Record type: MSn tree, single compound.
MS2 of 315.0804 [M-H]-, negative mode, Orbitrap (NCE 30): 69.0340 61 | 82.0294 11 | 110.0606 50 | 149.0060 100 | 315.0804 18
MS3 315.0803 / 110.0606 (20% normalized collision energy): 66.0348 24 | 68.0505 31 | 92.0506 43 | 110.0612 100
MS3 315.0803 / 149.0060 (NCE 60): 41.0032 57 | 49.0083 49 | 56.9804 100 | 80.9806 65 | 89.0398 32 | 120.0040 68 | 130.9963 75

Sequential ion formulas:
C16H15N2O3S-, minus C10H7NO2S gives C6H8NO-
C16H15N2O3S-, minus C8H10N2O2 gives C8H5OS-
What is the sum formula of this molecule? C16H16N2O3S. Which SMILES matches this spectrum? Cc1noc(C)c1CC(=O)NCc1cc(-c2ccco2)cs1.
